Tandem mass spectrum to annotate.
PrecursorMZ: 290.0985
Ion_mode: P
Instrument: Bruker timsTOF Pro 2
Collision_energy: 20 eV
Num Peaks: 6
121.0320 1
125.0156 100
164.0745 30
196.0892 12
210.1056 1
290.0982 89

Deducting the [M+H]+ adduct from the precursor gives 290.0985 - 1.0073 = 289.0912 Da.
Accurate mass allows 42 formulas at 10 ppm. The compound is C13H20ClNO2S (+3.1 ppm, 4 rings plus double bonds).
Annotated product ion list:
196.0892 C11H15ClN+, loss of C2H6O2S
164.0745 C6H14NO2S+, loss of C7H7Cl
125.0156 C7H6Cl+, loss of C6H15NO2S; chlorobenzyl
Observed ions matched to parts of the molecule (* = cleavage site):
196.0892 *C(C)N(CC)Cc1ccccc1Cl
164.0745 *N(CC)C(C)CS(C)(=O)=O
125.0156 *Cc1ccccc1Cl
Best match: [(2-chlorophenyl)methyl](ethyl)(1-methanesulfonylpropan-2-yl)amine (C13H20ClNO2S), SMILES CCN(Cc1ccccc1Cl)C(C)CS(C)(=O)=O
